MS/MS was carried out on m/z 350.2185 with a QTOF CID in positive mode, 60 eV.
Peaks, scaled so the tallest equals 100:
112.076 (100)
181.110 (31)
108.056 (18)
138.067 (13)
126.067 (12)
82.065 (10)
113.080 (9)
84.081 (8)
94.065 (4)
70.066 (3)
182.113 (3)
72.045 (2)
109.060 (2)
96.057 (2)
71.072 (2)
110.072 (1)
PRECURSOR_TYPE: [M+H]+. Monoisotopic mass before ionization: 349.2114. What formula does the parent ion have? C17H28N5O3+. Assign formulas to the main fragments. 181.110 C8H13N4O+, 138.067 C6H8N3O+, 126.067 C5H8N3O+, 112.076 C6H10NO+, 108.056 C5H6N3+. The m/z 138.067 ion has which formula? C6H8N3O+. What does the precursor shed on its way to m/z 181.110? C9H15NO2. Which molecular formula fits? C17H27N5O3. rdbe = 7. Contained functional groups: amide, tertiary amine, morpholine. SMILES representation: O=C(CN1CCOC(Cn2cncn2)C1)N1CCOC2CCCCC21.
